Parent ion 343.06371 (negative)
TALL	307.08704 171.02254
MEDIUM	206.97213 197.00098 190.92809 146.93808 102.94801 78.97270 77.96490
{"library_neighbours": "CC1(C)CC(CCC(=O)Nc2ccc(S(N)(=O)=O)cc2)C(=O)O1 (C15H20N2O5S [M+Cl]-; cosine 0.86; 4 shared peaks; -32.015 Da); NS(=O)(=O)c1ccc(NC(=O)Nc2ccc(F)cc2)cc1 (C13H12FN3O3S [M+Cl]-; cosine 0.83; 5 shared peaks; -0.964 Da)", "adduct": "[M+Cl]-", "neutral_mass": "308.0943", "formula": "C13H16N4O3S", "precursor_ion": "C13H16ClN4O3S-", "groups": "amide, sulfonamide, benzene ring, pyrazole", "smiles": "CCn1ncc(C(=O)Nc2ccc(S(N)(=O)=O)cc2)c1C", "instrument": "Orbitrap ID-X", "collision_energy": "merged NCE 15/20/60"}
